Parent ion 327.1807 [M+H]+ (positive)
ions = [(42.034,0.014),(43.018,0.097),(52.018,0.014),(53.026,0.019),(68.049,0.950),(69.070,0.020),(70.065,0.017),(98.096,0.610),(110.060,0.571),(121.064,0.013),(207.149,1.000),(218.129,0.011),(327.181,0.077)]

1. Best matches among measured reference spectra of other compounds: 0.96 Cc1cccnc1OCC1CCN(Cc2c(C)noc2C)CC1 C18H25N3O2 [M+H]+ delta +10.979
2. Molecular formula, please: C18H22N4O2
3. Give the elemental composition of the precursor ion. C18H23N4O2+
4. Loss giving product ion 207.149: C6H4N2O
5. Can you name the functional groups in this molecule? tertiary amine; nitrile; pyridine; piperidine
6. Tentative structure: Cc1noc(C)c1CN1CCC(COc2cc(C#N)ccn2)CC1
7. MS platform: Orbitrap ID-X, MSn scans merged into one pseudo-MS2
8. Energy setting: merged NCE 15/20/40/60
